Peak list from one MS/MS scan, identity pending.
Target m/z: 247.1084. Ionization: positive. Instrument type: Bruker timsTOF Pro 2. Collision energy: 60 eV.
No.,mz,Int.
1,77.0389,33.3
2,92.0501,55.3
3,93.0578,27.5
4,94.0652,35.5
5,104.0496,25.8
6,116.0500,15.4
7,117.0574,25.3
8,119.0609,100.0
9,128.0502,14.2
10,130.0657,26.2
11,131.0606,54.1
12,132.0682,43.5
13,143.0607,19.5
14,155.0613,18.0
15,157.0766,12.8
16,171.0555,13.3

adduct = [M+H]+
formula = C13H14N2O3
groups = amide, lactam, benzene ring
smiles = O=C1CN(C(=O)C2CCOC2)c2ccccc2N1
